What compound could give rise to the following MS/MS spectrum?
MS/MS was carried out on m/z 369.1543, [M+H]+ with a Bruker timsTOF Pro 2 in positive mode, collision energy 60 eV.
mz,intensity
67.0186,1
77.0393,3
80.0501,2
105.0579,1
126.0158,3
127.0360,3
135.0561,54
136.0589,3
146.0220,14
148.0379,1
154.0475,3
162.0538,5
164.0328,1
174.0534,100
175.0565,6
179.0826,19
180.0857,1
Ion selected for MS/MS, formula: C17H20F3N4O2+. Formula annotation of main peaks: 179.0826 C9H11N2O2+; 174.0534 C8H7F3N+; 146.0220 C6H3F3N+. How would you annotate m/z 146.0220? C6H3F3N+. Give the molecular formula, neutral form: C17H19F3N4O2. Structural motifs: amide; pyridine; pyrazole; trifluoromethyl. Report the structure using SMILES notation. CC1Cc2c(C(=O)NCCc3ccc(C(F)(F)F)cn3)n[nH]c2C(C)O1.
